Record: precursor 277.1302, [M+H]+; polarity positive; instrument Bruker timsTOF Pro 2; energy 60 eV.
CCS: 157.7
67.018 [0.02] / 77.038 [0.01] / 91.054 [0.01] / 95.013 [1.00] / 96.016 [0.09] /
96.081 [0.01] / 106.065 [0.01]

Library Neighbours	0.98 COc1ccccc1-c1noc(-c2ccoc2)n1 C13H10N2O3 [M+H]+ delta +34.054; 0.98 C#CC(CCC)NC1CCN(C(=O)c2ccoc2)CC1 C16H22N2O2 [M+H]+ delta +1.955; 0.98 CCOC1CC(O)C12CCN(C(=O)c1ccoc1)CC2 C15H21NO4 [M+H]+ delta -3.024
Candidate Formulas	C8H19F3N4OS (-0.9 ppm), C13H16N4O3 (+2.5 ppm), C13H24O2S2 (+4.2 ppm), C13H19ClF2N2 (+8.8 ppm); 17 CHNOPSFCl formulas within 10 ppm
Formula	C13H16N4O3
Fragments	95.013 C5H3O2+
Smiles	O=C(c1ccco1)N1CCCC(O)(Cn2ccnn2)C1
